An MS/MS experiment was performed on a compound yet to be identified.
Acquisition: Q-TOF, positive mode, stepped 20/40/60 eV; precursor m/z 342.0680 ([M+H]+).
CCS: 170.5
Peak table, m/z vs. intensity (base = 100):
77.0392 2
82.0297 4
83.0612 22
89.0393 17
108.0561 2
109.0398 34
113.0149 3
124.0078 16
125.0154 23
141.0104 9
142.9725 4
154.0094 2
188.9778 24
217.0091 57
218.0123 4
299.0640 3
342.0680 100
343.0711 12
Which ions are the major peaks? 217.0091 C9H10ClO2S+, 188.9778 C7H6ClO2S+, 125.0154 C7H6Cl+, 109.0398 C5H5N2O+, 83.0612 C4H7N2+. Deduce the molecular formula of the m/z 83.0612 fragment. C4H7N2+. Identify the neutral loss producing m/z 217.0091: C5H7N3O. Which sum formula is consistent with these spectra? C14H16ClN3O3S. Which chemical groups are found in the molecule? amide, benzene ring, pyrazole, aryl chloride. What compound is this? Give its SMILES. CCS(=O)(=O)c1cc(Cl)cc(CNC(=O)c2cnn(C)c2)c1.
